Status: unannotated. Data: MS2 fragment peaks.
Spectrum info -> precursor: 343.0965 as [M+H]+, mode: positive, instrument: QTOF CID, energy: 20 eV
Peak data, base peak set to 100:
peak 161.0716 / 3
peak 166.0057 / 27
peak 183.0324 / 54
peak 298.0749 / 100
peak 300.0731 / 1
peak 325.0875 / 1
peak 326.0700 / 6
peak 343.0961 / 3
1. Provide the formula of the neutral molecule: C17H15ClN4O2
2. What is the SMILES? n1nc(CNc2ccc(Cl)cc2C(N)=O)oc1Cc1ccccc1
3. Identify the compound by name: 2-{[(5-benzyl-1,3,4-oxadiazol-2-yl)methyl]amino}-5-chlorobenzamide
